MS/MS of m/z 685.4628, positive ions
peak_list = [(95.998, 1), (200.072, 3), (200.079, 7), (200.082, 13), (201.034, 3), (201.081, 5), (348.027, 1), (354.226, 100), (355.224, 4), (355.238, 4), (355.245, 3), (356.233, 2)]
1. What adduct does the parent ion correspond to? [2M+Na]+
2. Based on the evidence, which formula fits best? C18H29N5O
3. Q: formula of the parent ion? C36H58N10NaO2+
4. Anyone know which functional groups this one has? tertiary amine; urea; piperidine; imidazole
5. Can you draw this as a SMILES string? C=C(C)CN1CCC(NC(=O)NCc2cn3c(n2)CCCC3)CC1
6. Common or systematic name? 3-({5H,6H,7H,8H-imidazo[1,2-a]pyridin-2-yl}methyl)-1-[1-(2-methylprop-2-en-1-yl)piperidin-4-yl]urea
7. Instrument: Bruker timsTOF Pro 2
8. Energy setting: 40 eV
9. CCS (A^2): 272.9
